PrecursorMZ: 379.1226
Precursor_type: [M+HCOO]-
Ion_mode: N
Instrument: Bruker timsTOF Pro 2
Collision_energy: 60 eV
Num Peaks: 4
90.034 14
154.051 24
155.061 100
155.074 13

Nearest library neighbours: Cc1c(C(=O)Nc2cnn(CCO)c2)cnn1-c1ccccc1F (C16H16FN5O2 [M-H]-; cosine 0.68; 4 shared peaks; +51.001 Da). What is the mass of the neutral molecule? 334.1241. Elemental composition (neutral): C16H16F2N4O2. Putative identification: (2S,4R)-4-fluoro-1-[1-(2-fluorophenyl)-5-methyl-1H-pyrazole-4-carbonyl]pyrrolidine-2-carboxamide. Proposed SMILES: Cc1c(C(=O)N2CC(F)CC2C(N)=O)cnn1-c1ccccc1F.
